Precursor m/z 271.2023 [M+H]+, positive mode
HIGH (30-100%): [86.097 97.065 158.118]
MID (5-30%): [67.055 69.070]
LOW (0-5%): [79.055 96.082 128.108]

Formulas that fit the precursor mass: C14H26N2O3 (+2.5 ppm), C14H26F4 (-7.6 ppm), C7H23FN8O2 (+8.2 ppm); 4 CHNOPSFCl formulas within 10 ppm. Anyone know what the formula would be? C14H26N2O3. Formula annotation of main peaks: 158.118 C8H16NO2+; 97.065 C6H9O+; 86.097 C5H12N+; 69.070 C5H9+; 67.055 C5H7+. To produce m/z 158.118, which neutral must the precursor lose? C6H11NO. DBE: 3. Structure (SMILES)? CCC(C)C(N)C(=O)N1CCOC2(CCOCC2)C1. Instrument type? Bruker timsTOF Pro 2. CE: 40 eV. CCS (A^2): 166.8.
